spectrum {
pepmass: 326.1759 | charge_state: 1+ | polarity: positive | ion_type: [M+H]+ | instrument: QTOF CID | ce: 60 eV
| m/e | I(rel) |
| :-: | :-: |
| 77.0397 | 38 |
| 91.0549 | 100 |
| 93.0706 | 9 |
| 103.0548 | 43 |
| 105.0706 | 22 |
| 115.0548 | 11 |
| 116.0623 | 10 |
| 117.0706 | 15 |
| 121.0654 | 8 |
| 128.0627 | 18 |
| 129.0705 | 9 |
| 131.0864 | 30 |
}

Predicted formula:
C20H23NO3
What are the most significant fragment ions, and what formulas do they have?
131.0864 C10H11+, 128.0627 C10H8+, 117.0706 C9H9+, 115.0548 C9H7+, 105.0706 C8H9+, 103.0548 C8H7+, 91.0549 C7H7+, 77.0397 C6H5+
Key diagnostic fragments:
77.0397 = phenyl
Rings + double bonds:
10
Putative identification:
5-(4-phenyloxane-4-carbonyl)-4H,5H,6H,7H,8H-furo[3,2-c]azepine
Deduced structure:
C1CC(C(=O)N2CCCc3occc3C2)(c2ccccc2)CCO1
